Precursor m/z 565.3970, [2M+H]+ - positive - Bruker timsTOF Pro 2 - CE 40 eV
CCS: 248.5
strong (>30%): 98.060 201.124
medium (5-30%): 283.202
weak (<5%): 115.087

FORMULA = C15H26N2O3
FRAGMENTS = 283.202 C15H27N2O3+; 201.124 C9H17N2O3+; 98.060 C5H8NO+
SMILES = CCC(OC1CCCCC1)C(=O)NC1CC(=O)N(C)C1
NAME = 2-(cyclohexyloxy)-N-(1-methyl-5-oxopyrrolidin-3-yl)butanamide
